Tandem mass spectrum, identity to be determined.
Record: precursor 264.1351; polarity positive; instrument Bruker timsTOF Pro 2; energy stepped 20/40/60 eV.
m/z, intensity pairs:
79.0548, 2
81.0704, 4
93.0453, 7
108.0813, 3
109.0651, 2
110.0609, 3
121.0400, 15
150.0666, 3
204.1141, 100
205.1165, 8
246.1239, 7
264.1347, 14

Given [M+H]+, one obtains M = 264.1351 - 1.0073 = 263.1278 Da.
Formula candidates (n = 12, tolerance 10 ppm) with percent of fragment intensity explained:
C10H18FN3O4 -1.2 ppm, 79%
C11H22NO4P -3.1 ppm, 74%
C13H17N3O3 +3.2 ppm, 95%
C8H18ClN7O +6.4 ppm, 79%
C7H18N7O2P +7.1 ppm, 83%
Formula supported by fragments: C13H17N3O3, +3.2 ppm, RDBE 7.
Main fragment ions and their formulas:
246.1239 C13H16N3O2+, loss of water (H2O)
204.1141 C11H14N3O+, loss of acetic acid (C2H4O2)
121.0400 C6H5N2O+, loss of C7H13NO2
93.0453 C5H5N2+, loss of C8H13NO3
81.0704 C6H9+, loss of C7H9N3O3
Rough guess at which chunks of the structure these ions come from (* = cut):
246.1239 *C(=O)CC1CCCCN1C(=O)c1ccc(C)nn1
204.1141 *C1CCCCN1C(=O)c1ccc(C)nn1
121.0400 *C(=O)c1ccc(C)nn1
93.0453 *c1ccc(C)nn1
Confirmed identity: 2-[1-(6-methylpyridazine-3-carbonyl)piperidin-2-yl]acetic acid, C13H17N3O3, O=C(c1ccc(C)nn1)N1CCCCC1CC(=O)O
